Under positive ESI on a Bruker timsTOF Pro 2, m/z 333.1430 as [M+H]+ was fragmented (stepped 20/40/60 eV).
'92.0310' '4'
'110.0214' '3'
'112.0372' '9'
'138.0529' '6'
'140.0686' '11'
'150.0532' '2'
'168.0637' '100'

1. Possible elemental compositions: C15H19F3N2O3 (+2.8 ppm), C11H26FN2O4PS (+6.7 ppm), C23H21Cl (+7.7 ppm), C13H27F2O3PS (-8.8 ppm); 61 CHNOPSFCl formulas within 10 ppm
2. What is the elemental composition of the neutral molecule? C15H19F3N2O3
3. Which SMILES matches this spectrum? CCc1ccc(O)c(NC(=O)C2COCCN2CC(F)(F)F)c1
4. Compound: N-(5-ethyl-2-hydroxyphenyl)-4-(2,2,2-trifluoroethyl)morpholine-3-carboxamide
